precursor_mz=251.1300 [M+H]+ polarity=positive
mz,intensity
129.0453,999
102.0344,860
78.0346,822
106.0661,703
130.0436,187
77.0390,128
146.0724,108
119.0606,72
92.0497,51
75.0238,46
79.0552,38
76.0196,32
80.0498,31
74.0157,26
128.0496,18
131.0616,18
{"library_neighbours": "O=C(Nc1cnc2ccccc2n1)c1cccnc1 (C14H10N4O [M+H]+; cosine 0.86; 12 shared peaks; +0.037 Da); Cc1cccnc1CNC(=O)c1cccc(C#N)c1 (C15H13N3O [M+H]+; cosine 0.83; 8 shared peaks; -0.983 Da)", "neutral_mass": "250.1218", "candidate_formulas": "C12H23FS2 (+0.8 ppm), C15H14N4 (+3.5 ppm), C11H22O4S (-4.6 ppm), C7H18N6O2S (+6.1 ppm), C11H20ClFN2O (-8.4 ppm); 14 CHNOPSFCl formulas within 10 ppm", "formula": "C15H14N4", "precursor_ion": "C15H15N4+", "smiles": "CC(Nc1ncnc2ccccc12)c1ccccn1", "instrument": "Bruker timsTOF Pro 2", "collision_energy": "60 eV", "ccs": "155.8"}
